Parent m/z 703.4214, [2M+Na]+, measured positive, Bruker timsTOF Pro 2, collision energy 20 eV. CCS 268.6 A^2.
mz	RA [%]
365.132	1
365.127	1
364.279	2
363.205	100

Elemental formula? C21H28N2O2.
